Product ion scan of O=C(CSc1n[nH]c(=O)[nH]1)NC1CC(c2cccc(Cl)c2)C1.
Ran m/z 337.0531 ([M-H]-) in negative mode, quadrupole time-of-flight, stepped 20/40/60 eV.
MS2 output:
High:
263.0719,337.0540
Mid:
112.9823,114.9851,115.9927,130.0084,155.9875
Low:
72.9862,84.0204,99.0310,125.0468,127.9922
